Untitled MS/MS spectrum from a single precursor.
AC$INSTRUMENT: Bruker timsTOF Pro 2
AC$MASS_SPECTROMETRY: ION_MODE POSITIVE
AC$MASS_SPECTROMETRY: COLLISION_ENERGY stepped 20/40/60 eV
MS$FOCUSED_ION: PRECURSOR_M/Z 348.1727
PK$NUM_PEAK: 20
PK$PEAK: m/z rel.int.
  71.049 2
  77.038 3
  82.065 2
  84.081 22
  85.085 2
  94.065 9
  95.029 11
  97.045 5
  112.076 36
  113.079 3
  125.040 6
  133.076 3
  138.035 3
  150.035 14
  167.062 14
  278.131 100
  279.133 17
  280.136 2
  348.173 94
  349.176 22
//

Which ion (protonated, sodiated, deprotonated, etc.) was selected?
[M+H]+
Molecular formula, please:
C18H22FN3O3
Proposed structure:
c1(COc2cccc(F)c2)noc(C2CCN(C(=O)C(C)C)CC2)n1
